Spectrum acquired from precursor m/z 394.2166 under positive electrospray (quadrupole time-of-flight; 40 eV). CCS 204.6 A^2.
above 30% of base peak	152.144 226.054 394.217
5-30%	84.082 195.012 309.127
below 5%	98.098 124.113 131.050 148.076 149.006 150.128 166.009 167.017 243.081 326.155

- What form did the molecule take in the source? [M+H]+
- What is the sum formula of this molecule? C20H31N3O3S
- Detected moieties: amide, tertiary amine, sulfonamide, benzene ring, piperidine
- Any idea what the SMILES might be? CNS(=O)(=O)c1cc(C(=O)NC2CCN(C3CCCC3)CC2)cc(C)c1C
